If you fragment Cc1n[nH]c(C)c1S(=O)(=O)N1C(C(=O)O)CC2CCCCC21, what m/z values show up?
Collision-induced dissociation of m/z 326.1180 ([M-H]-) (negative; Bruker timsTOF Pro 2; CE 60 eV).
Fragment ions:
Dominant, 30-100%: m/z 95.0614
Intermediate, 5-30%: m/z 168.1038,159.0245
Minor, 0-5%: m/z 94.0534
